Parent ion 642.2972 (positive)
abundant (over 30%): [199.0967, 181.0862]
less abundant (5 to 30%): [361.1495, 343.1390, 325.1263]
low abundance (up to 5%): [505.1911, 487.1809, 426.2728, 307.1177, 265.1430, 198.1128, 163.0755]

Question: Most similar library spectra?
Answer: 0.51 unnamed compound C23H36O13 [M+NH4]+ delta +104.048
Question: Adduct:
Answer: [M+NH4]+
Question: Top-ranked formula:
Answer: C27H44O16
Question: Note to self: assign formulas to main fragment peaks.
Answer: 343.1390 C16H23O8+; 199.0967 C10H15O4+; 181.0862 C10H13O3+
Question: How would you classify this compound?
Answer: Lipids and lipid-like molecules > Prenol lipids > Terpene glycosides
Question: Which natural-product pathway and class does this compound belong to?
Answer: Terpenoids > Monoterpenoids
Question: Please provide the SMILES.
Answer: OC1C(OCC2OC(OCC3=COC(OC(=O)CC(C)C)C4C3CC(O)C4CO)C(O)C(O)C2O)OC(CO)C(O)C1O
Question: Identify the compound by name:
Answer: Kanokoside D
Question: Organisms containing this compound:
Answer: Valeriana officinalis, Valeriana fauriei
Question: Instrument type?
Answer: Orbitrap ID-X
Question: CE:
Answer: NCE 15%
